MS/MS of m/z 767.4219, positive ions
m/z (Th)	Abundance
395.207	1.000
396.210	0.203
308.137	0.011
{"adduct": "[2M+Na]+", "formula": "C20H28N4O3", "fragments": "395.207 C20H28N4NaO3+", "smiles": "N#Cc1c2c(n(CC3CCCO3)c1NC(=O)CN1CCOCC1)CCCC2", "name": "N-{3-cyano-1-[(oxolan-2-yl)methyl]-4,5,6,7-tetrahydro-1H-indol-2-yl}-2-(morpholin-4-yl)acetamide", "instrument": "Bruker timsTOF Pro 2", "collision_energy": "60 eV", "ccs": "286.8"}
